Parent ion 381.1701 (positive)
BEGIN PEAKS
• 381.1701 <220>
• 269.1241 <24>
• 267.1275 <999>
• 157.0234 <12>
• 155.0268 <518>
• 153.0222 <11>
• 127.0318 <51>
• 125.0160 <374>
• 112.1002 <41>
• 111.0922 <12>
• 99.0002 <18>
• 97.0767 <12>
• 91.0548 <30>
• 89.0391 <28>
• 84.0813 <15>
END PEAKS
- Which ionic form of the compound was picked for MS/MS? [M+H]+
- what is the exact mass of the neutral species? 380.1615
- Formula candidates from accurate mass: C14H18F2N10O (-1.3 ppm), C18H25ClN4O3 (+3.4 ppm), C13H25FN6O4S (-3.6 ppm), C18H25ClF4N2 (-3.7 ppm); 97 CHNOPSFCl formulas within 10 ppm
- What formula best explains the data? C18H25ClN4O3
- Elemental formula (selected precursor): C18H26ClN4O3+
- Notable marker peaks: 125.0160 = chlorobenzyl; 91.0548 = benzyl/tropylium
- SMILES: COCc1noc(C(C)N2CCN(Cc3cc(Cl)ccc3OC)CC2)n1
- Instrument: Bruker timsTOF Pro 2
- Which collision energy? 20/40/60 eV combined
- Collision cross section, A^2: 189.7
